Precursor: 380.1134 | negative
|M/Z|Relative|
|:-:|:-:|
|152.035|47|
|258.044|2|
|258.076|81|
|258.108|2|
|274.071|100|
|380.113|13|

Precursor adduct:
[M-H]-
State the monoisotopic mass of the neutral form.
381.1212
Formula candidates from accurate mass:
C21H19NO6 (-1.5 ppm), C13H27Cl2F2N3OS (-3.5 ppm), C14H25ClN3O5P (-3.6 ppm); 61 CHNOPSFCl formulas within 5 ppm
Predicted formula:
C21H19NO6
Chemotaxonomic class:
Benzene and substituted derivatives / Phenylmethylamines
Name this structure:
Lavendustin A
Structure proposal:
O=C(O)c1cc(N(Cc2ccccc2O)Cc2cc(O)ccc2O)ccc1O
Which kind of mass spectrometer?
Orbitrap ID-X
Which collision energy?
NCE 15%
